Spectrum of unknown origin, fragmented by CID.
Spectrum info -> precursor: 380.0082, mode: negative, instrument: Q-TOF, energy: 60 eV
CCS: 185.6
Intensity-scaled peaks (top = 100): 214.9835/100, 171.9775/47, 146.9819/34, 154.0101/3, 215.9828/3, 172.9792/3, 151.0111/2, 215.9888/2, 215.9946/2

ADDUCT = [M-H]-
FORMULA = C16H10ClF2N3O2S
GROUPS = amide; methoxy; benzene ring; aryl fluoride; aryl chloride
SMILES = COc1cccc(-c2nsc(NC(=O)c3cc(F)c(F)cc3Cl)n2)c1
